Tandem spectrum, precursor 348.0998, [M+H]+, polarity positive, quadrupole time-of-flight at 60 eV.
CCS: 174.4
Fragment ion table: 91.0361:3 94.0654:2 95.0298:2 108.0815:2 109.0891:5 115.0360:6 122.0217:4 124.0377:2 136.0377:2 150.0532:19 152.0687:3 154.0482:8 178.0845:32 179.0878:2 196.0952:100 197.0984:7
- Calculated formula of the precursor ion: C14H17F3N3O2S+
- Give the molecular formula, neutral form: C14H16F3N3O2S
- Which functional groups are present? alcohol, tertiary amine, piperidine, thiophene, trifluoromethyl
- Which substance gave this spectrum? 1-{1-[3-(thiophen-2-yl)-1,2,4-oxadiazol-5-yl]ethyl}-3-(trifluoromethyl)piperidin-3-ol
- Propose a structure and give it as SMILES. CC(c1nc(-c2cccs2)no1)N1CCCC(O)(C(F)(F)F)C1
